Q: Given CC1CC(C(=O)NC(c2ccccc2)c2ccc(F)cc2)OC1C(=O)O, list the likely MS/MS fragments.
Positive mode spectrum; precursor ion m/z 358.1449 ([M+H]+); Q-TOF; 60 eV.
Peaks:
up to 5%	152.062,159.061
5 to 30%	185.076,170.053
over 30%	165.071,183.061
Ion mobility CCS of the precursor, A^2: 187.0
